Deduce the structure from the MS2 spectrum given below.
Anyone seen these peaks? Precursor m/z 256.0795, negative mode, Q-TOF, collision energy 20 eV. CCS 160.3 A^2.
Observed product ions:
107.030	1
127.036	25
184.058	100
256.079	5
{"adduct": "[M-H]-", "precursor_ion": "C12H12F2NO3-", "formula": "C12H13F2NO3", "smiles": "CN(CCC(=O)O)C(=O)c1ccc(C(F)F)cc1"}
